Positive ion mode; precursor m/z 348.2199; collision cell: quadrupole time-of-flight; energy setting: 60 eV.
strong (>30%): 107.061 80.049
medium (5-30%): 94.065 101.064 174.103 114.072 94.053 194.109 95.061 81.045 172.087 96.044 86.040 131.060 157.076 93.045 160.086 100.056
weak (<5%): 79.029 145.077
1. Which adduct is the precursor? [M+H]+
2. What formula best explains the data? C18H26FN5O
3. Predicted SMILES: CCc1noc(C)c1CN(C)CC1CC(F)CN1Cc1ncccn1
